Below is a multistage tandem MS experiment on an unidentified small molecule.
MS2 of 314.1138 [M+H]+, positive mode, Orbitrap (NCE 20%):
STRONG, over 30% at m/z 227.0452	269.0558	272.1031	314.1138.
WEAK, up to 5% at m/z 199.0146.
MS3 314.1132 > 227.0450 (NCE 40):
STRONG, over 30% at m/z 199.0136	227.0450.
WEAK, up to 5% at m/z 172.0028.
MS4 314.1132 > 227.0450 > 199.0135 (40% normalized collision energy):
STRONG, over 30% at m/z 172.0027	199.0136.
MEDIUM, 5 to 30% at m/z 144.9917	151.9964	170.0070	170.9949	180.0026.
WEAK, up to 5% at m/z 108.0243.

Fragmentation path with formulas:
C14H18F2N3OS+ -(C4H9NO)-> C10H9F2N2S+ -(C2H4)-> C8H5F2N2S+
Question: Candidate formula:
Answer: C14H17F2N3OS
Question: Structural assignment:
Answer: c1(N(CCCN(C)C)C(C)=O)nc2c(F)cc(F)cc2s1
